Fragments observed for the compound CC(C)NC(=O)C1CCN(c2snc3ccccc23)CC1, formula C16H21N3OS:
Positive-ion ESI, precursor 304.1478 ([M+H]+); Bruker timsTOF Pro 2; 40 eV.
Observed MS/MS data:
112.0766|100%(C6H10NO+) 136.0225|77%(C7H6NS+) 217.0802|60%(C12H13N2S+) 245.0750|60%(C13H13N2OS+) 304.1482|51%(C16H22N3OS+) 163.0333|39%(C8H7N2S+) 154.1236|36%(C9H16NO+) 69.0704|17%(C5H9+) 262.1012|16%(C13H16N3OS+) 151.0331|12%(C7H7N2S+) 149.0190|9%(C7H5N2S+) 244.0913|6%(C13H14N3S+) 247.0709|5% 189.0484|4%(C10H9N2S+) 95.0498|4%(C6H7O+) 219.0746|4% 227.0643|3%(C13H11N2S+) 183.0926|3% 67.0550|3%(C5H7+)
